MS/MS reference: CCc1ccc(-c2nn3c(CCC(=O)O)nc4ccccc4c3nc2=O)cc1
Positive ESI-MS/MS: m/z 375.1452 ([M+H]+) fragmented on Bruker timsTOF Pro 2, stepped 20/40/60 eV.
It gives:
strong (>30%): 375.147
medium (5-30%): 155.061 226.062 198.067 132.082 105.071 329.141 145.040
CCS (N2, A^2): 190.4
